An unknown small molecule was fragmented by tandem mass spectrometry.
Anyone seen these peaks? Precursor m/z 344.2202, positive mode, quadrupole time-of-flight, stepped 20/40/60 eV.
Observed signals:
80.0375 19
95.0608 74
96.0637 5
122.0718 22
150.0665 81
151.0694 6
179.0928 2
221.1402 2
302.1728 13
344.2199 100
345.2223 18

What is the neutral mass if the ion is [M+H]+? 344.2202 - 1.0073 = 343.2129 Da.
23 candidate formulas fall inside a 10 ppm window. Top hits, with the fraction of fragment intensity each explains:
C14H26FN7O2 -0.8 ppm, 83%
C15H30N5O2P -2.3 ppm, 88%
C17H25N7O +2.5 ppm, 88%
C16H29N3O5 +6.4 ppm, 57%
C14H29N7OS -7.3 ppm, 83%
Fragment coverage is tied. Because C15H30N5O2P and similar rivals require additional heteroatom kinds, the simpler C17H25N7O is chosen (+2.5 ppm; RDBE 9).
Breaking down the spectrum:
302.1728 C14H20N7O+, loss of propene (C3H6)
150.0665 C7H8N3O+, loss of C10H18N4
122.0718 C6H8N3+, loss of C11H18N4O
95.0608 C5H7N2+, loss of C12H19N5O
80.0375 C4H4N2+, loss of C13H22N5O
Cleaved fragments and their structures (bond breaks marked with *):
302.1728 *n1cnnc1C1CCCN(C(=O)c2cnc(N(C)C)cn2)C1
150.0665 *C(=O)c1cnc(N(C)C)cn1
122.0718 *c1cnc(N(C)C)cn1
80.0375 *c1cnc(*)cn1
Structure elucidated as CC(C)n1cnnc1C1CCCN(C(=O)c2cnc(N(C)C)cn2)C1; its formula is C17H25N7O.
